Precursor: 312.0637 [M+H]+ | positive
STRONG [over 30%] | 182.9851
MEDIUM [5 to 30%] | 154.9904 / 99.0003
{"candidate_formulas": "C14H14ClNO5 (+1.2 ppm), C12H19ClFNOS2 (-5.3 ppm), C17H10FNO4 (-9.5 ppm); 69 CHNOPSFCl formulas within 10 ppm", "formula": "C14H14ClNO5", "fragments": "182.9851 C8H4ClO3+; 154.9904 C7H4ClO2+; 99.0003 C5H4Cl+", "smiles": "O=C(O)C1CCCN(C(=O)c2cc(Cl)c3c(c2)OCO3)C1", "instrument": "Bruker timsTOF Pro 2", "collision_energy": "40 eV", "ccs": "167.0"}
